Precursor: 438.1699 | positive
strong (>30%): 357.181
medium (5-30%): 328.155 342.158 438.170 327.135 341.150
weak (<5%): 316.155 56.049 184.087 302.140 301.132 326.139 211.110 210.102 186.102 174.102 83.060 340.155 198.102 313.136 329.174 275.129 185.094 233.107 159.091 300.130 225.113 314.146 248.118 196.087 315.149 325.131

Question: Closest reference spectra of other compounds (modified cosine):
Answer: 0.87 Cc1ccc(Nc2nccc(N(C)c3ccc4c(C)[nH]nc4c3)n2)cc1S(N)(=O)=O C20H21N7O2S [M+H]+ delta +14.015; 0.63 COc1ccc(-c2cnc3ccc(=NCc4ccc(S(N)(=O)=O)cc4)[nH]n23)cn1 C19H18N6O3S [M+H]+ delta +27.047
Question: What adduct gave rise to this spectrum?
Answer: [M+H]+
Question: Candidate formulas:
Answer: C21H23N7O2S (-1.8 ppm), C23H24ClN5O2 (+1.8 ppm), C19H29ClFNO7 (+2.2 ppm), C16H26F2N5O5P (-3.1 ppm); 93 CHNOPSFCl formulas within 5 ppm
Question: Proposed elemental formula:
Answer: C21H23N7O2S
Question: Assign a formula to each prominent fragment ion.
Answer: 357.181 C21H21N6+; 342.158 C20H18N6+; 341.150 C20H17N6+; 184.087 C11H10N3+
Question: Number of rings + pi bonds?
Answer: 14
Question: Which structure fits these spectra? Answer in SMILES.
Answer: Cc1ccc(Nc2nccc(N(C)c3ccc4c(C)n(C)nc4c3)n2)cc1S(N)(=O)=O
Question: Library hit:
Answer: Pazopanib
Question: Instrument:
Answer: Orbitrap ID-X
Question: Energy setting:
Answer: 45% (normalized)
